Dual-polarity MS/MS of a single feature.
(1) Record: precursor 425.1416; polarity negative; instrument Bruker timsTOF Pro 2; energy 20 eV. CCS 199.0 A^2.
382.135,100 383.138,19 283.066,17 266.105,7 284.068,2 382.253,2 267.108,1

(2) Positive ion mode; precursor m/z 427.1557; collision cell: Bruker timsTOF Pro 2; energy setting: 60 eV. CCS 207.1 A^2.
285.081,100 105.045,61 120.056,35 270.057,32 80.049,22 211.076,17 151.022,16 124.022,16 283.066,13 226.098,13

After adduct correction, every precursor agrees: 426.1489 from 425.1416 as [M-H]-; 426.1484 from 427.1557 as [M+H]+.
- What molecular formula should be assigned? C20H22N6O3S
- What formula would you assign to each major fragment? from the [M-H]- precursor, 382.135 C19H20N5O2S-; 283.066 C14H11N4OS-
- Enter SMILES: COc1ccc(-n2c(SC(C(=O)NC(N)=O)C(C)C)nnc2-c2ccncc2)cc1
